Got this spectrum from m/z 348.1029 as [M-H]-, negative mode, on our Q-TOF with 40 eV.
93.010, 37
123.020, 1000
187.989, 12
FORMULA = C16H19N3O4S
PRECURSOR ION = C16H18N3O4S-
FRAGMENTS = 123.020 C5H3N2O2-; 93.010 C4HN2O-
GROUPS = ester; methoxy; aniline nitrogen; sulfonamide; benzene ring; pyrazole
SMILES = COC(=O)c1cn[nH]c1S(=O)(=O)N1CCCCc2cccc(C)c21
NAME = methyl 5-[(9-methyl-2,3,4,5-tetrahydro-1H-1-benzazepin-1-yl)sulfonyl]-1H-pyrazole-4-carboxylate
